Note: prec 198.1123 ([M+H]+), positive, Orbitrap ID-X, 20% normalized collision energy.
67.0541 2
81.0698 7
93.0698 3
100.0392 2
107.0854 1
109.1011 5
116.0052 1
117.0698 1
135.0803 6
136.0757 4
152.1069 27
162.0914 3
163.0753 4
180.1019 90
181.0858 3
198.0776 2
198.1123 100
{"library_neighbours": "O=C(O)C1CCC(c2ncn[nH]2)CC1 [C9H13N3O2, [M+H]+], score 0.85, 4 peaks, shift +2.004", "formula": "C10H15NO3", "smiles": "O=C1CC(C(=O)O)C2CCCCC2N1", "name": "2-oxo-decahydroquinoline-4-carboxylic acid"}
